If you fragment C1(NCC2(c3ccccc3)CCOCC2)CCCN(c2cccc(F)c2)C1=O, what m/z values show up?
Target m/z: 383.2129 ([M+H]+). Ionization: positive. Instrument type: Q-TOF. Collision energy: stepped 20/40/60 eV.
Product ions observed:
mass/charge	Rel. Int.
91.055	0.29
117.070	0.04
128.063	0.06
129.070	0.24
131.086	0.06
142.078	0.04
157.102	0.07
164.088	0.62
191.099	0.08
209.109	0.32
244.171	0.05
383.214	1.00
